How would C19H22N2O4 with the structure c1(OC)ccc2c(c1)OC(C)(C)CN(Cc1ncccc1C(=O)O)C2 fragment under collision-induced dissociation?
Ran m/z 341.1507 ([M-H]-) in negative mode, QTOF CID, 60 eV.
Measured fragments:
# S [above 30% of base peak]
121.029 [C7H5O2-]
# M [5-30%]
92.049 [C6H6N-],93.033 [C6H5O-]
CCS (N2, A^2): 197.5
